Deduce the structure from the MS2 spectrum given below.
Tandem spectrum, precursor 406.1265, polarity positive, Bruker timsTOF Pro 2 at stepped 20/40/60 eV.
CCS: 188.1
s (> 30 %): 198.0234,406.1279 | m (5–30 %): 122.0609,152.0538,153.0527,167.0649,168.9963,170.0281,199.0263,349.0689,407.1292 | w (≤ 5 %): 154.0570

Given [M+H]+, one obtains M = 406.1265 - 1.0073 = 405.1192 Da.
Mass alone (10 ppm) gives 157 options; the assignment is C19H23N3O3S2, error +2.8 ppm, RDBE 10.
Taking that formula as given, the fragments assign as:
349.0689 C16H17N2O3S2+, loss of C3H7N
198.0234 C8H8NO3S+, loss of C11H16N2S
170.0281 C7H8NO2S+, loss of C12H16N2OS
168.9963 C7H5O3S+, loss of C12H19N3S
167.0649 C8H11N2S+, loss of C11H13NO3S
154.0570 C7H10N2S+, loss of C12H14NO3S
152.0538 C8H10NS+, loss of C11H14N2O3S
122.0609 C7H8NO+, loss of C12H16N2O2S2
Output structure Cc1nc2c(s1)C(N(C)S(=O)(=O)c1cccc(C(=O)NC3CC3)c1)CCC2, formula C19H23N3O3S2.
